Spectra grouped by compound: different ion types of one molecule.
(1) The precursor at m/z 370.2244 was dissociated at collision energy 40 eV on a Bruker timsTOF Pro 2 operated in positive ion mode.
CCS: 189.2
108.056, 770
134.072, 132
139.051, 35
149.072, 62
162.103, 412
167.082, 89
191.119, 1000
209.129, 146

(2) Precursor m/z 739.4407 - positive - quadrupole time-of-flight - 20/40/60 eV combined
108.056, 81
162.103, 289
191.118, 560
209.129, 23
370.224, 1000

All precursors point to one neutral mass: 369.2171 from 370.2244 as [M+H]+, 369.2167 from 739.4407 as [2M+H]+.
{"formula": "C20H27N5O2", "fragments": "from the [M+H]+ precursor, 209.129 C11H17N2O2+, 191.119 C11H15N2O+, 162.103 C9H12N3+, 134.072 C7H8N3+, 108.056 C5H6N3+", "smiles": "c1(N(CC)CCC)ccc(C(=O)OC2CCN(c3cccnn3)CC2)cn1"}
